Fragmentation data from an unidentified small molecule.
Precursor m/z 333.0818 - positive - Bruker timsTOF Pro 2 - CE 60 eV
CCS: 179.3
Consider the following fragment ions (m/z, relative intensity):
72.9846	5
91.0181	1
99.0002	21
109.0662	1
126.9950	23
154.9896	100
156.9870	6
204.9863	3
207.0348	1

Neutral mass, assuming [M+H]+: 333.0818 - 1.0073 = 332.0745 Da.
Searched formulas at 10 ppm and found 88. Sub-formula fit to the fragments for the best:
C15H13FN4O2S +0.6 ppm, 100%
C16H17N2O2PS -0.9 ppm, 100%
C14H15ClF2N2O3 +1.8 ppm, 100%
C10H14ClFN8S +3.2 ppm, 100%
Tie-break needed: C14H15ClF2N2O3 = C15H13FN4O2S on fragment coverage. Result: C14H15ClF2N2O3 (+1.8 ppm, RDBE 7).
Fragment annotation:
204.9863 C8H4ClF2O2+, loss of C6H12N2O
154.9896 C7H4ClO2+, loss of C7H12F2N2O
Cleaved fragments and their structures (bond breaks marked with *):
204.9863 *C(=O)c1ccc(OC(F)F)c(Cl)c1
154.9896 *Oc1ccc(C(*)=O)cc1Cl
What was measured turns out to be C(NC(=O)c1ccc(OC(F)F)c(Cl)c1)C1CCCC(=O)N1, i.e. C14H15ClF2N2O3.
